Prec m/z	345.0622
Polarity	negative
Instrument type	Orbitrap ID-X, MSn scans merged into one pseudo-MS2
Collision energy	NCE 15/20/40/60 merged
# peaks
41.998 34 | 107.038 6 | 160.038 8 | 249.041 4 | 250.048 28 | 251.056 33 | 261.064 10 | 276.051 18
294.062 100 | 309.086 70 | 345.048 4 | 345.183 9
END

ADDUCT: [M+Cl]-
FORMULA: C15H13F3N2O2
NEUTRAL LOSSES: ClH (hydrogen chloride) to 309.086
RDBE: 9
SMILES: COc1ccc(Nc2cccc(C(F)(F)F)c2)c(C(N)=O)c1
